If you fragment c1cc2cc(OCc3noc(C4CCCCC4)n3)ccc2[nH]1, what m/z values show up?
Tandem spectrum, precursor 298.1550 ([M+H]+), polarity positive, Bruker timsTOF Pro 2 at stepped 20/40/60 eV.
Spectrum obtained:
83.086 = 0.089 C6H11+, 104.050 = 0.108 C7H6N+, 116.050 = 0.074 C8H6N+, 118.066 = 0.028 C8H8N+,
119.061 = 0.083 C7H7N2+, 132.046 = 0.131 C8H6NO+, 143.061 = 0.053, 146.061 = 0.097 C9H8NO+,
147.056 = 0.195 C8H7N2O+, 158.072 = 0.034, 160.088 = 0.025, 167.119 = 0.137 C9H15N2O+,
171.057 = 0.225, 188.083 = 1.000 C10H10N3O+, 189.082 = 0.098, 298.155 = 0.294 C17H20N3O2+
